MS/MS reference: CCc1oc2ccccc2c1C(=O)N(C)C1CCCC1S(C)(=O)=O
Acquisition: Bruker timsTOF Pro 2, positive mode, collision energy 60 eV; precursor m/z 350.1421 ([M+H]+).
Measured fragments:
peak_mz|I [%]
173.060|100
115.055|57
130.042|51
117.070|50
158.037|36
102.047|25
91.055|20
145.065|18
